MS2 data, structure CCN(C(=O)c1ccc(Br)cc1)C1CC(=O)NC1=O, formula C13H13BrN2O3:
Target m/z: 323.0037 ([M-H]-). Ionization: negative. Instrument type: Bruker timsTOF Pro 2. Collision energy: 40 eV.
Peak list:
323.0018=74 [C13H12BrN2O3-]; 180.0104=15; 154.9496=56 [C6H4Br-]
116.0509=12 [C8H6N-]; 78.9190=100 [Br-]
Collision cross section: 167.4
